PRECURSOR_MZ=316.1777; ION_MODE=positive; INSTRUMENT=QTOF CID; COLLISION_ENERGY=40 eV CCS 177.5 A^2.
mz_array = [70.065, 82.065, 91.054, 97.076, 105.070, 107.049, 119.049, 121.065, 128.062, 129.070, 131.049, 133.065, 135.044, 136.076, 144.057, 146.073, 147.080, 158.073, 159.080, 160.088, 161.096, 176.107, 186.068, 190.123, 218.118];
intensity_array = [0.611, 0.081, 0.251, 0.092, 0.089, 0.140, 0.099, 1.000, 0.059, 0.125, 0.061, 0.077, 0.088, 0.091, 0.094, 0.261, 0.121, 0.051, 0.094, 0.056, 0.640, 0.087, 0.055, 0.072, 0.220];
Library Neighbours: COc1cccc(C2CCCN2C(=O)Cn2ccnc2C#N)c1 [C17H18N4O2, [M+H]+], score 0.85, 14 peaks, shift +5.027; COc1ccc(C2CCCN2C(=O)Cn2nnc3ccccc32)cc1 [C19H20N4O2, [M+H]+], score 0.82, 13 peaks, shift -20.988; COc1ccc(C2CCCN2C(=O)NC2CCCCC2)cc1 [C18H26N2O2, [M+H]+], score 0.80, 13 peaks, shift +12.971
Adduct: [M+H]+
Candidate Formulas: C16H21N5O2 (+2.9 ppm), C11H22ClN9 (+5.6 ppm), C15H25NO6 (+7.1 ppm), C13H22F5N3 (-9.4 ppm); 24 CHNOPSFCl formulas within 10 ppm
Formula: C16H21N5O2
Smiles: CCc1nnnn1CC(=O)N1CCCC1c1ccc(OC)cc1
